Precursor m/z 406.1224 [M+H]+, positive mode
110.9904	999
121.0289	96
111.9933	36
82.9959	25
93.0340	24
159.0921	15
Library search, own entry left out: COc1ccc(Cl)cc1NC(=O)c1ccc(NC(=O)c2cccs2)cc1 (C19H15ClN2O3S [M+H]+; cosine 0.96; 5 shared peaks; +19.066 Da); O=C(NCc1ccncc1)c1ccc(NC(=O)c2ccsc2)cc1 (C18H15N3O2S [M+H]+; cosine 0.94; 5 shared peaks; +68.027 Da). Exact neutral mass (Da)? 405.1147. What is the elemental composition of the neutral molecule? C22H19N3O3S. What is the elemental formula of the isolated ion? C22H20N3O3S+. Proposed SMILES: N1(c2ccccc2NC(=O)c2ccc(NC(=O)c3cccs3)cc2)CCCC1=O. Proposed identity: N-(4-{[2-(2-oxopyrrolidin-1-yl)phenyl]carbamoyl}phenyl)thiophene-2-carboxamide. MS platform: Bruker timsTOF Pro 2. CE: 60 eV. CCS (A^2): 197.9.
